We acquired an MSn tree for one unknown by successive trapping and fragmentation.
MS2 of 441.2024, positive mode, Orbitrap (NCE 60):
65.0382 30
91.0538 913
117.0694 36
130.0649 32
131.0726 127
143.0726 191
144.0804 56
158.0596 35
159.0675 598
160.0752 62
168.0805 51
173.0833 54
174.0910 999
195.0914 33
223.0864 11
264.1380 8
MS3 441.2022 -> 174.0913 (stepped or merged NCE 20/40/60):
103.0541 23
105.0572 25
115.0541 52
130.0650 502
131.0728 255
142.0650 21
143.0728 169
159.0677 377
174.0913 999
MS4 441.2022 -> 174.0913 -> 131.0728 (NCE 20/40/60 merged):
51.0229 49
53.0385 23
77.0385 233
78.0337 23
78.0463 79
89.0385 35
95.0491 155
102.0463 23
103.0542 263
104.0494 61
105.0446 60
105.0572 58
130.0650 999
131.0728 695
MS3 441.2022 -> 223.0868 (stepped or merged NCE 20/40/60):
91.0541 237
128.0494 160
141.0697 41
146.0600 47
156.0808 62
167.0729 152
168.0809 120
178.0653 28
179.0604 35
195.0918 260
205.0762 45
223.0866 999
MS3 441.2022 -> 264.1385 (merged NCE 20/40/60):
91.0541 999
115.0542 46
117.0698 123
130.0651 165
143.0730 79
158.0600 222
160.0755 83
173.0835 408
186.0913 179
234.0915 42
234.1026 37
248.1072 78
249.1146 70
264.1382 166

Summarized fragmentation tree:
C25H25N6O2+ -(C14H13N5O)-> C11H12NO+ -(C2H3O)-> C9H9N+
What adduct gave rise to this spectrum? [M+H]+
Which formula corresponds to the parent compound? C25H24N6O2
Translate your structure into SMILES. c1(Cn2nnc(C(=O)NCCc3c[nH]c4ccc(OC)cc34)c2-n2cccc2)ccccc1
